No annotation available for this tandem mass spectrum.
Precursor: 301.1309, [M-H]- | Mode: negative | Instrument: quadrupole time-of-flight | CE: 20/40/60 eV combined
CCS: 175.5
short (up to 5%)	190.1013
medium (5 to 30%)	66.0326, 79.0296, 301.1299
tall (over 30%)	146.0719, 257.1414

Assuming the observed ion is [M-H]-, M is 301.1309 + 1.0073 = 302.1382 Da.
My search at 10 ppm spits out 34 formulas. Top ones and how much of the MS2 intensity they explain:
C15H18N4O3 +0.9 ppm, 97%
C12H19FN4O4 -2.8 ppm, 97%
C9H19N8O2P +4.4 ppm, 97%
C13H23N2O4P -4.5 ppm, 97%
Equal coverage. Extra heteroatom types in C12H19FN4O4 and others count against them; C15H18N4O3 stands (+0.9 ppm, RDBE 9).
Identify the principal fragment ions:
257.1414 C14H17N4O-, loss of carbon dioxide (CO2)
146.0719 C8H8N3-, loss of C7H9NO3
79.0296 C4H3N2-, loss of C11H14N2O3
Substructures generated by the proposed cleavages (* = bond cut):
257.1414 *CC1CCCN1C(=O)c1cnn(C)c1-n1cccc1
146.0719 *c1cnn(C)c1-n1cccc1
79.0296 *c1cnn(C)c1*
Match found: C15H18N4O3 / Cn1ncc(C(=O)N2CCCC2CC(=O)O)c1-n1cccc1
